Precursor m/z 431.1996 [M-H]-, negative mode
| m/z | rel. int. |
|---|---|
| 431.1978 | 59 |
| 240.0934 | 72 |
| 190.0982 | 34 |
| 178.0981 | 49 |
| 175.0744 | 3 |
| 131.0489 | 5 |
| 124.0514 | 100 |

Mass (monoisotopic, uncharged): 432.2074. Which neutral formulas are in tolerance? C20H30F2N2O6 (-0.7 ppm), C24H25FN6O (-1.2 ppm), C26H28F4O (-1.7 ppm), C19H25F5N6 (+1.8 ppm), C17H37ClN2O6S (+1.8 ppm); 66 CHNOPSFCl formulas within 5 ppm. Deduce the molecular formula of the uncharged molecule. C24H25FN6O. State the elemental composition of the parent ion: C24H24FN6O-. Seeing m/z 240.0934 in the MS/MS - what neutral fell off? C10H13N3O. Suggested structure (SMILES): CN(c1nccc(=O)[nH]1)C1CCN(c2nc3ccccc3n2Cc2ccc(F)cc2)CC1. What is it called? Mizolastine. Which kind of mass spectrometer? Orbitrap ID-X. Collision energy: NCE 30.
